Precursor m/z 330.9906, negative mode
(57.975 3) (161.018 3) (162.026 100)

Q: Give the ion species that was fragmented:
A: [M-H]-
Q: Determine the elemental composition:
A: C15H13BrN2S
Q: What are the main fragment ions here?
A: 162.026 C8H6N2S-; 161.018 C8H5N2S-
Q: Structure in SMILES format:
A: c1(CSc2nc3ccc(C)cc3[nH]2)ccc(Br)cc1
Q: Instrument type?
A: Orbitrap ID-X
Q: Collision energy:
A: NCE 60%
